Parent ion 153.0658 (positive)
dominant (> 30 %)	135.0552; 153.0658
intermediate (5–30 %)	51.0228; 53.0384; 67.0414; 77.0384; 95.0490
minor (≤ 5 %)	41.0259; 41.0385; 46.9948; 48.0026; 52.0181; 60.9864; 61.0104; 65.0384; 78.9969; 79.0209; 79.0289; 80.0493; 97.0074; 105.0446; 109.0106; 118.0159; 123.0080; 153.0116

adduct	[M+H]+
formula	C7H8N2O2
neutral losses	H2O (water) to 135.0552
smiles	O=C(O)c1n[nH]c2c1CCC2
instrument	Orbitrap ID-X, MSn scans merged into one pseudo-MS2
collision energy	merged NCE 20/40/45/60
